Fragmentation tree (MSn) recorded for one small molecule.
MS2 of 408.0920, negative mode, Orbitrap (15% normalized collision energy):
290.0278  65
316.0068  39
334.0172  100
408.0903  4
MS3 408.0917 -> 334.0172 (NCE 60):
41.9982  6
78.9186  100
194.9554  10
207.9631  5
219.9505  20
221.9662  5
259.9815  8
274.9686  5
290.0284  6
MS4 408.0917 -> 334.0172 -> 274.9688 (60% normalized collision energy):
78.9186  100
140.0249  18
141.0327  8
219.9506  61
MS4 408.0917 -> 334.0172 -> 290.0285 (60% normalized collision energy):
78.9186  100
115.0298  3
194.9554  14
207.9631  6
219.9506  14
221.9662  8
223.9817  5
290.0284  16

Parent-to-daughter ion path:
C18H23BrN3O3- -(C4H10O)-> C14H13BrN3O2- -(C3H7O)-> C11H6BrN3O-
C18H23BrN3O3- -(C4H10O)-> C14H13BrN3O2- -(CO2)-> C13H13BrN3-
Question: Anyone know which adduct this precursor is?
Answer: [M-H]-
Question: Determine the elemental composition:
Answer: C18H24BrN3O3
Question: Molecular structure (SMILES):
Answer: CC(C)(C)OC(=O)N1C2CCC(C2)C1C(=O)Nc1ccc(Br)cc1N
